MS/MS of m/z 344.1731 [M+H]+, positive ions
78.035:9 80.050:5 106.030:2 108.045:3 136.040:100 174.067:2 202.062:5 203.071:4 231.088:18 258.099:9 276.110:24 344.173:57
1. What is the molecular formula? C17H21N5O3
2. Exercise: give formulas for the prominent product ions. 276.110 C12H14N5O3+; 258.099 C12H12N5O2+; 231.088 C11H11N4O2+; 136.040 C7H6NO2+; 78.035 C5H4N+
3. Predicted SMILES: COc1ncccc1C(=O)Nc1cnn(CC(=O)NC2CCCC2)c1
4. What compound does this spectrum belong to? N-{1-[(cyclopentylcarbamoyl)methyl]-1H-pyrazol-4-yl}-2-methoxypyridine-3-carboxamide
5. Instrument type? Bruker timsTOF Pro 2
6. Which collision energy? stepped 20/40/60 eV
